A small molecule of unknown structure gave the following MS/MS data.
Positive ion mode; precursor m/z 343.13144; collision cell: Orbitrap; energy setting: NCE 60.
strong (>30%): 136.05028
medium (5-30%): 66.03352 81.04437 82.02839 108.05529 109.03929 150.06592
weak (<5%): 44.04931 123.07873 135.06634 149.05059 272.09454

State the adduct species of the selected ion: [M+H]+
Which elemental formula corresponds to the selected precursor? C16H16FN6O2+
Fragment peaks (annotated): 108.05529 C5H6N3+; 82.02839 C4H4NO+; 81.04437 C4H5N2+
Q: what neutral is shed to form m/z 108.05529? C11H10FN3O2
Molecular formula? C16H15FN6O2
Which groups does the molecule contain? amide; aniline nitrogen; benzene ring; pyrimidine; aryl fluoride
Top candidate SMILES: CNC(=O)CN(C)c1ncncc1-c1nc(-c2ccccc2F)no1
